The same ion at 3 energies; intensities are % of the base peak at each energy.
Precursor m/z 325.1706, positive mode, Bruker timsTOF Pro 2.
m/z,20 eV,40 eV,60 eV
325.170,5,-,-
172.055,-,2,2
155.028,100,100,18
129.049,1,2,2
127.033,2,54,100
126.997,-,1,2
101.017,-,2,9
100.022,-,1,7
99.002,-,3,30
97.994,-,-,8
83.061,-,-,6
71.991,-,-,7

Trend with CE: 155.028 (C6H7N2OS+) dominant early, 127.033 (C5H7N2S+) dominant late.
Question: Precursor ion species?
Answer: [M+H]+
Question: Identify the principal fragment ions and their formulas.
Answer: 155.028 C6H7N2OS+; 127.033 C5H7N2S+; 99.002 C3H3N2S+
Question: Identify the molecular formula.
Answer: C15H24N4O2S
Question: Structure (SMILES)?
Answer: CCNc1ncc(C(=O)NC2CCC(=O)NC2C(C)(C)C)s1
